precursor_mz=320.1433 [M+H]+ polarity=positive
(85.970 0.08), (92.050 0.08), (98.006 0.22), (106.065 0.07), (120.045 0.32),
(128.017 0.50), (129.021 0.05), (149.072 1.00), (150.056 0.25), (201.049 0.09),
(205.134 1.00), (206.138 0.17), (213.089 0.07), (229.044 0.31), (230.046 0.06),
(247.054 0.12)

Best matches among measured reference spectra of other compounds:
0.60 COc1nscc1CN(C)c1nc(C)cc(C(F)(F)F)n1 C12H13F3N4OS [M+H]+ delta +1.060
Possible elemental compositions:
C10H20F3N3O5 (+1.6 ppm), C16H21N3O2S (+1.8 ppm), C9H22FN3O8 (-9.6 ppm); 41 CHNOPSFCl formulas within 10 ppm
What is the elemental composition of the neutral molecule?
C16H21N3O2S
Parent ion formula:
C16H22N3O2S+
Main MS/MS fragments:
229.044 C12H9N2OS+; 205.134 C12H17N2O+; 149.072 C8H9N2O+; 128.017 C5H6NOS+; 120.045 C7H6NO+
Can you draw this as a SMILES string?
CC(C)(C)NC(=O)c1cccc(NCc2nc(CO)cs2)c1
MS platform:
Bruker timsTOF Pro 2
CE:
40 eV
Collision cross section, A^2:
175.4
